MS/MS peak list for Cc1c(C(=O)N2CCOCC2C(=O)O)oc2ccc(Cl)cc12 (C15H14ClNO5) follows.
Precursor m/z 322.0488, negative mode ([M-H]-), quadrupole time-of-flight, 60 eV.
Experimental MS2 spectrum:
| mz | intensity |
| :-: | :-: |
| 101.0392 | 70 |
| 129.0347 | 43 |
| 137.0163 | 100 |
| 165.0113 | 75 |
CCS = 180.1
